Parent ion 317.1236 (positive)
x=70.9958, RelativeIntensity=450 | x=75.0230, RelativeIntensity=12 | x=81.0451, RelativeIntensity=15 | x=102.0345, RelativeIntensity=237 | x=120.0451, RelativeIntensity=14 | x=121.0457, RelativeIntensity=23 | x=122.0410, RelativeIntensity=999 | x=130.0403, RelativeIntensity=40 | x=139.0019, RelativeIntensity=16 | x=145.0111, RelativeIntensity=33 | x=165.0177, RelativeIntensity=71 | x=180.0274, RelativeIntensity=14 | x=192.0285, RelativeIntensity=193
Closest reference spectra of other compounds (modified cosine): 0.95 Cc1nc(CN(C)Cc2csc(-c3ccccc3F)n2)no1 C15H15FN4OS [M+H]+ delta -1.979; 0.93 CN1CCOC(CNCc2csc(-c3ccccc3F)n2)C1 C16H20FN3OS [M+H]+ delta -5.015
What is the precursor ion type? [M+H]+
Formulas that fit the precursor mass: C11H20F3N2O3P (-0.1 ppm), C16H17FN4S (+1.7 ppm), C8H16ClF3N8 (+7.8 ppm), C16H14F2N4O (+8.7 ppm), C18H20O3S (+9.5 ppm); 52 CHNOPSFCl formulas within 10 ppm
Formula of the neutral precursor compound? C16H17FN4S
Resolved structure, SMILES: CC(Cn1cccn1)NCc1csc(-c2ccccc2F)n1
Which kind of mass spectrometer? Bruker timsTOF Pro 2
Which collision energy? 60 eV
CCS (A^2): 172.8
